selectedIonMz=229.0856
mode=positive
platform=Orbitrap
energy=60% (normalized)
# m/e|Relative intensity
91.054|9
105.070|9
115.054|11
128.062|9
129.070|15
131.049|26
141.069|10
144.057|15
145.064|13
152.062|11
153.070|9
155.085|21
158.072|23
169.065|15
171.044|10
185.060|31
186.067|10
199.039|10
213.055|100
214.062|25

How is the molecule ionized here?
[M+H]+
If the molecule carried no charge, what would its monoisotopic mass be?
228.0786
Precursor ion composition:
C14H13O3+
Annotated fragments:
214.062 C13H10O3+, 213.055 C13H9O3+, 185.060 C12H9O2+, 158.072 C11H10O+, 155.085 C12H11+
What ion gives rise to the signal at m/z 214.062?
C13H10O3+
Which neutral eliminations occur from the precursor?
CH3 (a methyl radical) to 214.062
So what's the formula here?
C14H12O3
Rings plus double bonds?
9
Into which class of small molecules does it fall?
Phenylpropanoids and polyketides / Coumarins and derivatives
Structural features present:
benzene ring
Identity:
Xanthyletin
Proposed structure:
CC1(C)C=Cc2cc3ccc(=O)oc3cc2O1
